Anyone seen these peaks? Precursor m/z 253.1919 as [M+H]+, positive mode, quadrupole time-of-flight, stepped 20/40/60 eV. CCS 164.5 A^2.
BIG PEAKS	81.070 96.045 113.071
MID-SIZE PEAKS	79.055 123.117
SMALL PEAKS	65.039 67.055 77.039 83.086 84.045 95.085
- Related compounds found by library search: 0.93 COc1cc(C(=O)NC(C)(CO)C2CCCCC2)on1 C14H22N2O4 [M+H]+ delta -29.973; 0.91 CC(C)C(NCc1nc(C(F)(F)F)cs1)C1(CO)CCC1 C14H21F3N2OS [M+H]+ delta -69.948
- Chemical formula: C14H24N2O2
- Canonical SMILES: Cc1cc(CNC(C)(CO)C2CCCCC2)on1
